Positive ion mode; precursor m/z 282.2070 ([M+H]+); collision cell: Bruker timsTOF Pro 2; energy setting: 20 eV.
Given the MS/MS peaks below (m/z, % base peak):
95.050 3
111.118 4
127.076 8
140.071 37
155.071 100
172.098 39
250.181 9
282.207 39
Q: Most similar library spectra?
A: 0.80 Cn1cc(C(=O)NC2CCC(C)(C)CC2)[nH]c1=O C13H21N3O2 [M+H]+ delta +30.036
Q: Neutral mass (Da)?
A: 281.1991
Q: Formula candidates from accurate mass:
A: C16H27NO3 (+2.2 ppm), C14H29F2NS (+3.0 ppm), C11H28ClN5O (+5.3 ppm), C10H28N5O2P (+5.9 ppm), C9H24FN7O2 (+7.7 ppm); 8 CHNOPSFCl formulas within 10 ppm
Q: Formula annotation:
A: C16H27NO3
Q: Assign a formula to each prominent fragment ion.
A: 172.098 C8H14NO3+; 155.071 C8H11O3+; 140.071 C7H10NO2+
Q: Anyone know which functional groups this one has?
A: ester; amide; methoxy
Q: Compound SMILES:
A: COC(=O)C1CCC(C(=O)NC2(C)CCC(C)CC2)C1
